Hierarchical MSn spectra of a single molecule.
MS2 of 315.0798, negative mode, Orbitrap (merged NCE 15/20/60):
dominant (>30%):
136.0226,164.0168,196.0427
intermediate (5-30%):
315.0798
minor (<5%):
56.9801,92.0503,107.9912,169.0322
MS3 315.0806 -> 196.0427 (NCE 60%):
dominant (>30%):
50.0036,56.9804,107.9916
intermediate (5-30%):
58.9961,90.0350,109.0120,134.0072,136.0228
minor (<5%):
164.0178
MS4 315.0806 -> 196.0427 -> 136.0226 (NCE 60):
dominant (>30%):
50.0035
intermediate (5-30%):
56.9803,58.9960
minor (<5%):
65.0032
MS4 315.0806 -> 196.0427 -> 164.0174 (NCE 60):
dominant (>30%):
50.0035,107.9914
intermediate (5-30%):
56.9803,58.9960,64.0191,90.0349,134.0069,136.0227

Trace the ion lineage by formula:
C16H15N2O3S- -(C7H5NO)-> C9H10NO2S- -(C2H4O2)-> C7H6NS-
C16H15N2O3S- -(C7H5NO)-> C9H10NO2S- -(CH4O)-> C8H6NOS-
1. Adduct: [M-H]-
2. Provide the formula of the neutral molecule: C16H16N2O3S
3. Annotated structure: COC(=O)c1c(NC(=O)Nc2ccccc2)sc2c1CCC2
